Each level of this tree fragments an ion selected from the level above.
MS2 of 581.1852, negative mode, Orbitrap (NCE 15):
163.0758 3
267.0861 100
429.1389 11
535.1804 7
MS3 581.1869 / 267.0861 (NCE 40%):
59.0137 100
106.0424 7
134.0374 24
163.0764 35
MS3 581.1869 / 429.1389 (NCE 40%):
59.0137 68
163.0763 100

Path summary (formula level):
C27H33O14-, minus C14H18O8 gives C13H15O6-
C27H33O14-, minus C8H8O3 gives C19H25O11-
1. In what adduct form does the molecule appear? [M+HCOO]-
2. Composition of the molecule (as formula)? C26H32O12
3. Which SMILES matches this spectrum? CC(=O)OC(C)C(O)(Cc1ccc(O)cc1)C(=O)OCc1ccc(OC2OC(CO)C(O)C(O)C2O)cc1
